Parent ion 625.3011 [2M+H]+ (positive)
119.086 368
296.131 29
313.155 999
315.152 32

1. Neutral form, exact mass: 312.1474
2. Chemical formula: C18H20N2O3
3. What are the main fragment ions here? 313.155 C18H21N2O3+, 119.086 C9H11+
4. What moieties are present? amide; benzene ring
5. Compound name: 4-({[2-(2-methylphenyl)ethyl]carbamoyl}methoxy)benzamide
6. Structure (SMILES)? Cc1ccccc1CCNC(=O)COc1ccc(C(N)=O)cc1
7. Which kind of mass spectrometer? Bruker timsTOF Pro 2
8. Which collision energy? 40 eV
9. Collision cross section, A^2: 243.7
